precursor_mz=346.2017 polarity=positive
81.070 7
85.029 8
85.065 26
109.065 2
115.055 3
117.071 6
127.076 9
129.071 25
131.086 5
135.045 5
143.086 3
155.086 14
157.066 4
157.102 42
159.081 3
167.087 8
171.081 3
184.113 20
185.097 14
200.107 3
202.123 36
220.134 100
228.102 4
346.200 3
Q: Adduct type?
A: [M+H]+
Q: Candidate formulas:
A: C20H27NO4 (+1.2 ppm), C13H24F5N5 (-2.2 ppm), C18H24FN5O (-6.0 ppm); 28 CHNOPSFCl formulas within 10 ppm
Q: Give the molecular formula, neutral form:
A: C20H27NO4
Q: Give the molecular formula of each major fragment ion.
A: 220.134 C13H18NO2+, 202.123 C13H16NO+, 157.102 C12H13+
Q: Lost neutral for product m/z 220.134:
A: C7H10O2
Q: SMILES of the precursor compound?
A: O=C(O)c1ccccc1CC1CCN(C(=O)CC2CCCCO2)CC1
Q: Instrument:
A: Bruker timsTOF Pro 2
Q: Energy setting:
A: 40 eV
Q: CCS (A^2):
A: 188.1
